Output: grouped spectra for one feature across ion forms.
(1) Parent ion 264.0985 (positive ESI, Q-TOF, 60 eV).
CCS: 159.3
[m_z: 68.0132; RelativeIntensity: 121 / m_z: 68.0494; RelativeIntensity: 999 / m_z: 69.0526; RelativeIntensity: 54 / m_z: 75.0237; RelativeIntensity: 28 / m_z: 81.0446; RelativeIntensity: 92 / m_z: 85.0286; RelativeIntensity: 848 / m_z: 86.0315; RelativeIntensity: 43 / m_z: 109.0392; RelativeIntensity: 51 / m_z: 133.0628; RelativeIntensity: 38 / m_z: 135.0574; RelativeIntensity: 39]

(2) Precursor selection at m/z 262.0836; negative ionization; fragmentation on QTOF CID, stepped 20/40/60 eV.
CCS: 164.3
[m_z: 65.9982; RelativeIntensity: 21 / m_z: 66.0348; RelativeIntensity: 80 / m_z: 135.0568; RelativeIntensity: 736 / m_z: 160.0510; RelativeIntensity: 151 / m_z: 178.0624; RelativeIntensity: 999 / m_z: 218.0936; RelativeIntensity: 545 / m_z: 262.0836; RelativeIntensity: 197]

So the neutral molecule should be 263.0912 from 264.0985 as [M+H]+; 263.0909 from 262.0836 as [M-H]-.
formula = C12H13N3O4
fragments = from the [M-H]- precursor, 218.0936 C11H12N3O2-; 178.0624 C8H8N3O2-; 160.0510 C8H6N3O-; 135.0568 C7H7N2O-; 66.0348 C4H4N-
smiles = O=C1CC(NC(=O)c2cc(=O)[nH]c(C3CC3)n2)CO1
